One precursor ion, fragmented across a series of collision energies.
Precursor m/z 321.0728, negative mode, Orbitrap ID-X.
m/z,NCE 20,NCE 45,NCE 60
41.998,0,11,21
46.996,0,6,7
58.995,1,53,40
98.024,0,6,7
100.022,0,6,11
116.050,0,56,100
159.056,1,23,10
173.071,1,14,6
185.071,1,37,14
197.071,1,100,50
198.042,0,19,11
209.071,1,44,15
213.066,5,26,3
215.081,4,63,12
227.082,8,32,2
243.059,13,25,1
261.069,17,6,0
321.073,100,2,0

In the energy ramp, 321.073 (C15H17N2O2S2-) starts as the base peak and 116.050 (C8H6N-) ends as it.
adduct: [M-H]-
fragments: 261.069 C13H13N2O2S-, 243.059 C13H11N2OS-, 227.082 C13H11N2O2-, 215.081 C12H11N2O2-, 213.066 C12H9N2O2-, 209.071 C13H9N2O-, 197.071 C12H9N2O-, 185.071 C11H9N2O-
formula: C15H18N2O2S2
smiles: O=C(NCC1(O)CSCCSC1)c1cc2ccccc2[nH]1
